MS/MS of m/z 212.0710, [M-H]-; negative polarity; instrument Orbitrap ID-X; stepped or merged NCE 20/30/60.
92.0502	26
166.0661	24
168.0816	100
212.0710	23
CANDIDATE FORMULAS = C13H11NO2 (-3.3 ppm), C6H8FN7O (+3.9 ppm), C5H13ClFN5O (-4.6 ppm); 6 CHNOPSFCl formulas within 5 ppm
FORMULA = C13H11NO2
NEUTRAL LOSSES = CO2 (carbon dioxide) to 168.0816; CH2O2 (formic acid (or H2O + CO)) to 166.0661
CLASS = Benzenoids > Benzene and substituted derivatives > Benzoic acids and derivatives
SMILES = O=C(O)c1ccccc1Nc1ccccc1
NAME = N-phenylanthranilic acid
